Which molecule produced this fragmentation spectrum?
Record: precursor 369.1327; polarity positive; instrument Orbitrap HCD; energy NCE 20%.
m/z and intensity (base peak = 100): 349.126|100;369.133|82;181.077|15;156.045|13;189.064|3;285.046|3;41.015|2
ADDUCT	[M+H]+
NEUTRAL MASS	368.1260
PRECURSOR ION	C17H17F4N4O+
FRAGMENTS	349.126 C17H16F3N4O+; 181.077 C9H10FN2O+; 156.045 C10H6NO+
NEUTRAL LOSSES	FH (hydrogen fluoride) to 349.126
FORMULA	C17H16F4N4O
RDBE	10
GROUPS	amide; pyridine; piperazine; trifluoromethyl; aryl fluoride
SMILES	Cc1cnc(C(=O)N2CCN(c3ccc(C(F)(F)F)cn3)CC2)c(F)c1
